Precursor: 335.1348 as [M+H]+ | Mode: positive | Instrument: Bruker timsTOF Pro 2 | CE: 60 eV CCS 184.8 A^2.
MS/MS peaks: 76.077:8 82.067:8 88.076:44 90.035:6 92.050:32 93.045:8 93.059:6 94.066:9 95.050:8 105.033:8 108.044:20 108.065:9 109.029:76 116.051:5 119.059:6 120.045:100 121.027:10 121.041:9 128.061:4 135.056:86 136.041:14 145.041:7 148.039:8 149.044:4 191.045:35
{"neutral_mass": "334.1277", "precursor_ion": "C15H19N4O5+", "fragments": "135.056 C7H7N2O+; 120.045 C7H6NO+; 109.029 C6H5O2+", "formula": "C15H18N4O5", "rdbe": "9", "groups": "lactam; methoxy; urea; furan", "smiles": "COCCN1CN(C(=O)Nc2cc(-c3ccoc3C)on2)CC1=O"}
